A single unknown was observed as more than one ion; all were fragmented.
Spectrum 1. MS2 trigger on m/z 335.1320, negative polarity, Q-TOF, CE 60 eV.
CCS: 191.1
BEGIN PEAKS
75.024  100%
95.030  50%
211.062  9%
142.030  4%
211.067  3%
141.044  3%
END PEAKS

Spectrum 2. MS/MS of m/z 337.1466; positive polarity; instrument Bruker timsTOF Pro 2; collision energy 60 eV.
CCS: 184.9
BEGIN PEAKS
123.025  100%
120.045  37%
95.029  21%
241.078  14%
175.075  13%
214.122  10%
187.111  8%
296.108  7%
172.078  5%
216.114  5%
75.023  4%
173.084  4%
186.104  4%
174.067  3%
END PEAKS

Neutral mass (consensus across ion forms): 336.1393 from 335.1320 as [M-H]-; 336.1393 from 337.1466 as [M+H]+
{"formula": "C19H17FN4O", "fragments": "from the [M-H]- precursor, 211.062 C11H7N4O-, 95.030 C6H4F-, 75.024 C6H3-", "smiles": "O=C(Nc1ccc(-c2nnc3n2CCCC3)cc1)c1ccccc1F"}
